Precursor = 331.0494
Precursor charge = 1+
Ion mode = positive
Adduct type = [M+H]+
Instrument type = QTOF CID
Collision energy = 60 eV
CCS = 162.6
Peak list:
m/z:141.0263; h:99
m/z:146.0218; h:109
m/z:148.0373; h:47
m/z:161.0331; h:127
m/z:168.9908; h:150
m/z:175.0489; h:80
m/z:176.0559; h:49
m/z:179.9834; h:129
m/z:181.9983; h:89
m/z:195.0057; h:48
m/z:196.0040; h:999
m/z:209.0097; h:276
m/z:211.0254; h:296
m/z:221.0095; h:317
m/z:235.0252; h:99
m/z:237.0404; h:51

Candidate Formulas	C13H18Cl2F2OS (-0.7 ppm), C11H14ClF3N2O2S (+1.4 ppm), C8H15ClN4O6S (+6.2 ppm), C14H15FO4S2 (+7.7 ppm); 100 CHNOPSFCl formulas within 10 ppm
Formula	C11H14ClF3N2O2S
Smiles	CC(CS(C)(=O)=O)N(C)c1ncc(C(F)(F)F)cc1Cl
